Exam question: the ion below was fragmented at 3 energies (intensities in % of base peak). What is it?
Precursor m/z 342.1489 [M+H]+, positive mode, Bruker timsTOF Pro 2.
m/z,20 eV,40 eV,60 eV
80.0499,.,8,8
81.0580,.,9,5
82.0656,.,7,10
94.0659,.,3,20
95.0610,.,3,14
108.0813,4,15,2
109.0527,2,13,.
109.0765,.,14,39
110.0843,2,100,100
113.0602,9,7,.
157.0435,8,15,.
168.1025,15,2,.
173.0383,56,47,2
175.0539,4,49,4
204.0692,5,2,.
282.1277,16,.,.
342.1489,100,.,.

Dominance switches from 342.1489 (C15H24N3O4S+) to 110.0843 (C6H10N2+) across the collision energy range.
FRAGMENTS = 282.1277 C13H20N3O2S+; 175.0539 C6H11N2O2S+; 168.1025 C9H14NO2+; 157.0435 C6H9N2OS+; 110.0843 C6H10N2+; 109.0765 C6H9N2+; 109.0527 C6H7NO+; 108.0813 C7H10N+
FORMULA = C15H23N3O4S
SMILES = O=C(OC)C1(N(C2CC2)S(=O)(=O)c2c(C)nn(C)c2C)CCC1
